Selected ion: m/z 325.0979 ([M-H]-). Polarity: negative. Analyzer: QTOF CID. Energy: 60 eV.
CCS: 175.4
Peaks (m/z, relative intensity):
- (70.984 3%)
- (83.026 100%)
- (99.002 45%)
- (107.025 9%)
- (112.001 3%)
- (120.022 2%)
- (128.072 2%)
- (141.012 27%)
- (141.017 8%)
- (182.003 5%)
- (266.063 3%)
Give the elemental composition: C13H18N4O4S
Structure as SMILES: CC(=O)Nc1nc(C(=O)NCC2(C(N)=O)CCOCC2)cs1
